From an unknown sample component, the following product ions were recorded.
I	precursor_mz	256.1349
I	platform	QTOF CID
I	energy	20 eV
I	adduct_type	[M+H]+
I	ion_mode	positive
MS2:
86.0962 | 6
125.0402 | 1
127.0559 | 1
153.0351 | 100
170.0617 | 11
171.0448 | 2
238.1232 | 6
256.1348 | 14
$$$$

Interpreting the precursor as [M+H]+ gives M = 256.1349 - 1.0073, i.e. 255.1276 Da.
Formula: C13H18FNO3, +2.2 ppm, RDBE 5 (one of 16 candidates at 10 ppm).
With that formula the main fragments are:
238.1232 C13H17FNO2+, loss of water (H2O)
170.0617 C8H9FNO2+, loss of C5H10O
153.0351 C8H6FO2+, loss of C5H13NO
86.0962 C5H12N+, loss of C8H7FO3
Here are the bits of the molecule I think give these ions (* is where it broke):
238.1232 *CC(NC(=O)c1cccc(OC)c1F)C(C)C
170.0617 *NC(=O)c1cccc(OC)c1F
153.0351 *C(=O)c1cccc(OC)c1F
86.0962 *CC(N*)C(C)C
Record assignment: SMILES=c1ccc(OC)c(F)c1C(=O)NC(CO)C(C)C; formula=C13H18FNO3
